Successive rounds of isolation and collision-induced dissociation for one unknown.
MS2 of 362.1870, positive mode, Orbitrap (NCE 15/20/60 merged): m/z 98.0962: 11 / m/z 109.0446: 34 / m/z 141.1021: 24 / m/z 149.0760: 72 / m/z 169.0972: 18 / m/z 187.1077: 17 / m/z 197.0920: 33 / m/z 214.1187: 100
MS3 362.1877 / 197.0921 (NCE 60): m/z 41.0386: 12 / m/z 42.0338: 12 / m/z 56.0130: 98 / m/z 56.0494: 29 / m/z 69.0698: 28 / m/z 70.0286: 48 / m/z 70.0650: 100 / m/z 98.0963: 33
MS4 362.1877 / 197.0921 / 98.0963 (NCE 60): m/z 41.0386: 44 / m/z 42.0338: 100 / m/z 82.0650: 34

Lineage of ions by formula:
C19H25FN3O3+, minus C10H12FN gives C9H13N2O3+, minus C3HNO3 gives C6H12N+
adduct	[M+H]+
formula	C19H24FN3O3
smiles	CCC1(CC)NC(=O)N(CC(=O)NC2CCCc3ccc(F)cc32)C1=O
